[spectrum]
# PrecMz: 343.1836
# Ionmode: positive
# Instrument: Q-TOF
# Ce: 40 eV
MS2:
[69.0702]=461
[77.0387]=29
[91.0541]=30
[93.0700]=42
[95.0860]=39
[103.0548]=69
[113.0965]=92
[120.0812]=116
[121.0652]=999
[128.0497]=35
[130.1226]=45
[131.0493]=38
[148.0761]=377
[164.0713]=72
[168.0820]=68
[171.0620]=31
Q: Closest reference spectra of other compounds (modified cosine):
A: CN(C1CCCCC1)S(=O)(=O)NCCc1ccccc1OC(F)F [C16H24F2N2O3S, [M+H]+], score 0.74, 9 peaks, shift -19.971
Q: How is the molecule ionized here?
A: [M+H]+
Q: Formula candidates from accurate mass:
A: C17H24F2N2O3 (+2.4 ppm), C13H23FN8S (+3.7 ppm), C10H27N6O5P (-5.1 ppm), C14H28F2N2O3S (-7.4 ppm); 44 CHNOPSFCl formulas within 10 ppm
Q: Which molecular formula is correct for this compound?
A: C17H24F2N2O3
Q: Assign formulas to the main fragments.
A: 148.0761 C9H10NO+; 121.0652 C8H9O+; 120.0812 C8H10N+; 113.0965 C7H13O+; 69.0702 C5H9+
Q: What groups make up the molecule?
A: urea; benzene ring
Q: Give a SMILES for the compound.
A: CC1CC(NC(=O)NCCc2ccccc2OC(F)F)CC(C)O1
